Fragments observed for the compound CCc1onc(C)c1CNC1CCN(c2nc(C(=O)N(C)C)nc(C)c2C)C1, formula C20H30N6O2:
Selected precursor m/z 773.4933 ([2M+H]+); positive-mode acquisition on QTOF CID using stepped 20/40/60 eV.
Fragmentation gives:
(124.0749,59) (C7H10NO+)
(264.1820,523) (C13H22N5O+)
(265.1782,29)
(387.2511,1000) (C20H31N6O2+)
